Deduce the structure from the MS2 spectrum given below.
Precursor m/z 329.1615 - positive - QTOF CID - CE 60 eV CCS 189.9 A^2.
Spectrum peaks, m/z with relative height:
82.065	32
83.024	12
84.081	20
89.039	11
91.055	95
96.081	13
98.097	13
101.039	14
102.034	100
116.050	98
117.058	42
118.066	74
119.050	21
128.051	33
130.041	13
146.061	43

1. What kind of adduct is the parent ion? [M+H]+
2. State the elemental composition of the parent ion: C17H21N4O3+
3. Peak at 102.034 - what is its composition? C7H4N+
4. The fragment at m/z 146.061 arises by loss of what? C8H13N3O2
5. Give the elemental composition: C17H20N4O3
6. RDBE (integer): 10
7. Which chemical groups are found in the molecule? tertiary amine, nitrile, benzene ring, morpholine
8. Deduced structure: Cc1noc(C2CN(CCOc3cccc(C#N)c3)CC(C)O2)n1
